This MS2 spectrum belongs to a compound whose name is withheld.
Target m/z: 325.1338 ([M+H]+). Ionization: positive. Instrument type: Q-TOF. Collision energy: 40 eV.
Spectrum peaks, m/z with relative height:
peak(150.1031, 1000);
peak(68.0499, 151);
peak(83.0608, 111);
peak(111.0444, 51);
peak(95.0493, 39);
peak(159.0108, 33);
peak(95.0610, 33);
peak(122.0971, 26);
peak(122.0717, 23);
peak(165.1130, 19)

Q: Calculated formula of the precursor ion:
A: C14H21N4O3S+
Q: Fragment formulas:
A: 159.0108 C6H7O3S+, 150.1031 C8H12N3+, 95.0610 C5H7N2+, 95.0493 C6H7O+, 68.0499 C4H6N+
Q: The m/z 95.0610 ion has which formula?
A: C5H7N2+
Q: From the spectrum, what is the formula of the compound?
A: C14H20N4O3S
Q: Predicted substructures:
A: sulfonamide; furan
Q: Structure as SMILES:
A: CCc1nc2n(n1)CCCC2NS(=O)(=O)c1cc(C)oc1C
